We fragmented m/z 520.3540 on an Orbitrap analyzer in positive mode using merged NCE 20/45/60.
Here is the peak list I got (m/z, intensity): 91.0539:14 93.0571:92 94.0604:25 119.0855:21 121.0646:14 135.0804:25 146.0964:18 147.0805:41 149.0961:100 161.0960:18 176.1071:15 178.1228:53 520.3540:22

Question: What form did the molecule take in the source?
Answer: [M+H]+
Question: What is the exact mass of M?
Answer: 519.3461
Question: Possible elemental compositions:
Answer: C32H45N3O3 (+1.2 ppm), C24H49F4N3O2S (-2.8 ppm), C26H47F2N3O5 (-3.2 ppm), C30H42FN7 (-3.6 ppm), C27H54ClN3S2 (+3.8 ppm); 43 CHNOPSFCl formulas within 5 ppm
Question: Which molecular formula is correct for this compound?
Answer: C32H45N3O3
Question: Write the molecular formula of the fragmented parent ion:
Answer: C32H46N3O3+
Question: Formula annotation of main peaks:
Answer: 178.1228 C11H16NO+; 176.1071 C11H14NO+; 161.0960 C11H13O+; 149.0961 C10H13O+; 147.0805 C10H11O+; 146.0964 C10H12N+; 135.0804 C9H11O+; 119.0855 C9H11+
Question: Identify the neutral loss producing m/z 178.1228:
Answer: C21H30N2O2
Question: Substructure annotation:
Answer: methoxy, secondary amine, benzene ring
Question: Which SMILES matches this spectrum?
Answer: CNCCc1ccc(OC)c(Cc2cc(CCNC)cc(Cc3cc(CCNC)ccc3OC)c2OC)c1
